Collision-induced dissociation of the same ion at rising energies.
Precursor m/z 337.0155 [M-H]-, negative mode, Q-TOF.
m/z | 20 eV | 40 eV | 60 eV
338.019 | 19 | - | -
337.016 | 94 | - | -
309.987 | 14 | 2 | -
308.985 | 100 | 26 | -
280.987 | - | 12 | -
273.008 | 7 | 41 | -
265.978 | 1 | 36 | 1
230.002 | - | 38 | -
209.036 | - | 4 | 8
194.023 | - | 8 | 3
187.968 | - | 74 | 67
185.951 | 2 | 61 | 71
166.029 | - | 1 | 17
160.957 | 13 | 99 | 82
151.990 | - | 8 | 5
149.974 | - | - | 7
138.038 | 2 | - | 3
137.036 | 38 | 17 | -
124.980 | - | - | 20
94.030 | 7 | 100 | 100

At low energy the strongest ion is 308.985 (C13H7Cl2N2O3-), but at high energy 94.030 (C5H4NO-) outgrows it.
- Annotated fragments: 308.985 C13H7Cl2N2O3-, 280.987 C12H7Cl2N2O2-, 273.008 C13H6ClN2O3-, 187.968 C7H4Cl2NO-, 160.957 C6H3Cl2O-, 137.036 C6H5N2O2-, 124.980 C6H2ClO-, 94.030 C5H4NO-
- Which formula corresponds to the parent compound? C15H12Cl2N2O3
- SMILES: O=C(NC1CCOc2c1ccc(Cl)c2Cl)c1cccc(=O)[nH]1
